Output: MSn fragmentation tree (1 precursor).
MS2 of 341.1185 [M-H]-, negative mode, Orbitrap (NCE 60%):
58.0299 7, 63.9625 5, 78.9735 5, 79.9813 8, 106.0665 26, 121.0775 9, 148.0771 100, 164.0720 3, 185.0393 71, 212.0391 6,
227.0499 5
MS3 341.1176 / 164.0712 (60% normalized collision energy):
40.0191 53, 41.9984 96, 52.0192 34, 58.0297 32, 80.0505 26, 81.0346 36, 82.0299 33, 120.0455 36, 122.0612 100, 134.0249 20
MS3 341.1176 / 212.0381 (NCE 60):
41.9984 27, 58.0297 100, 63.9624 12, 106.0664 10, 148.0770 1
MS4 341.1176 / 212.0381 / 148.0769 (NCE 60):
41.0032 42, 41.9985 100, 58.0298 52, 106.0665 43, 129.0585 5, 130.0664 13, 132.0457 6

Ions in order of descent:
C15H21N2O5S-, minus C6H11NO2 gives C9H10NO3S-, minus O2S gives C9H10NO-
- Suggest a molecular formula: C15H22N2O5S
- Annotation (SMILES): CC(=O)Nc1cc(S(=O)(=O)NC(CC(C)C)C(=O)O)ccc1C
